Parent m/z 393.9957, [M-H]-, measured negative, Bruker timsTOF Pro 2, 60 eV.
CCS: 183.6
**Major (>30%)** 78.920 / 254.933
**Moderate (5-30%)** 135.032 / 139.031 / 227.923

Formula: C16H15BrClN3O2
Smiles: O=C1CCC(CC(=O)Nc2ccc3c(Cl)ccc(Br)c3n2)CN1
